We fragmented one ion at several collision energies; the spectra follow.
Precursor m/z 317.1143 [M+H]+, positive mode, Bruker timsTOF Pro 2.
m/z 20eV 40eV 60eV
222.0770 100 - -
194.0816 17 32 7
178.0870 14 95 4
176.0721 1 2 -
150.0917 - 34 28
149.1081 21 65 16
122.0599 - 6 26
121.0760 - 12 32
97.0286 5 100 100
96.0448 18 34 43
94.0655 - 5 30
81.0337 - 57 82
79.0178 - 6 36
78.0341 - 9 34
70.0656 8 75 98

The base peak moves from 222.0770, C11H12NO4+, at the lowest energy to 97.0286, C5H5O2+, at the highest.
1. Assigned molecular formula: C16H16N2O5
2. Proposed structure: O=C(O)C1CCCN1C(=O)c1ccc(Cn2ccccc2=O)o1
